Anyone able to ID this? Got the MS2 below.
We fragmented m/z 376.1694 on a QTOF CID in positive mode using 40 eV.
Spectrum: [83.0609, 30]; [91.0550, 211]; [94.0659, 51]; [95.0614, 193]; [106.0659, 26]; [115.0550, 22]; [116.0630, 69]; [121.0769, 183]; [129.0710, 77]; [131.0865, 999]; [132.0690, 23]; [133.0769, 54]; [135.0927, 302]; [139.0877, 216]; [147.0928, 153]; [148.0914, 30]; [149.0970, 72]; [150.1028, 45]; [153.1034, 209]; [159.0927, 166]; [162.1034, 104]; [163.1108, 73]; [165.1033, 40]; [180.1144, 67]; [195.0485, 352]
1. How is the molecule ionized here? [M+H]+
2. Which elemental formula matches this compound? C19H25N3O3S
3. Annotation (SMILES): Cn1cc(C2CN(S(=O)(=O)c3ccc4c(c3)CCCC4)CC2CO)cn1
